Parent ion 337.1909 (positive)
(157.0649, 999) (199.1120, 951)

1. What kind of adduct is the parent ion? [M+H]+
2. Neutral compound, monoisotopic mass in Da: 336.1838
3. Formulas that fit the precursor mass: C21H24N2O2 (-0.5 ppm), C12H26FN6O2P (-0.8 ppm), C13H28N4O4S (+1.5 ppm), C16H25ClN6 (+2.1 ppm), C8H23F3N8O3 (-2.7 ppm); 15 CHNOPSFCl formulas within 5 ppm
4. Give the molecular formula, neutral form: C21H24N2O2
5. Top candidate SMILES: CC(C)Oc1ccc2ccccc2c1CNCCOc1ccccn1
6. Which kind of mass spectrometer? Orbitrap ID-X
7. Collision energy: 20% (normalized)
